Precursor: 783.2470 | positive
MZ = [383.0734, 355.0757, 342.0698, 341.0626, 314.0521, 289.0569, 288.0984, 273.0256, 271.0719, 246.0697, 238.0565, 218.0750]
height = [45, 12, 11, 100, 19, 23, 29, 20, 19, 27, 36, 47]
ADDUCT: [M+H]+
NEUTRAL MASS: 782.2402
FORMULA: C39H39ClN8O6S
FRAGMENTS: 288.0984 C14H14N3O4+; 246.0697 C12H12N3OS+; 218.0750 C11H12N3S+
GROUPS: amide; imide; benzene ring; thiophene; aryl chloride
SMILES: Cc1sc2c(c1C)C(c1ccc(Cl)cc1)=NC(CC(=O)NCCCCCC(=O)NCc1cccc3c1C(=O)N(C1CCC(=O)NC1=O)C3=O)c1nnc(C)n1-2
NAME: PROTAC BET Degrader-10
INSTRUMENT: Orbitrap ID-X
COLLISION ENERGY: stepped or merged NCE 20/45/60
